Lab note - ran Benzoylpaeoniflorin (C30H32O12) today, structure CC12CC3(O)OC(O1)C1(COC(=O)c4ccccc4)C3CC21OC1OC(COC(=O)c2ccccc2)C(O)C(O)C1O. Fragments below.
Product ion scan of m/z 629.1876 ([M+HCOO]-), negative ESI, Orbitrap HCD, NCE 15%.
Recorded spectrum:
Peak m/z:
629.184; 583.179; 553.169; 535.159; 461.142; 431.132; 165.055; 121.029
intensity:
0.036; 0.273; 0.812; 0.117; 0.044; 0.180; 0.036; 1.000
